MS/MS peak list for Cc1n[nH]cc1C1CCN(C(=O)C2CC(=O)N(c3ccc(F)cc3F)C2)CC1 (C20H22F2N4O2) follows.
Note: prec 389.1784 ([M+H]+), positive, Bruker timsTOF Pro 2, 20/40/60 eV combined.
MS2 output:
x: [84.0810, 95.0298, 109.0766, 121.0768, 122.0409, 135.0923, 138.0922, 142.0471, 149.1077, 164.0820, 166.1344, 196.0569, 202.1342, 220.1448, 248.1396, 389.1793]
h: [72, 102, 27, 59, 28, 69, 33, 1000, 57, 27, 131, 40, 70, 184, 632, 972]
Ion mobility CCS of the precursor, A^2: 184.4
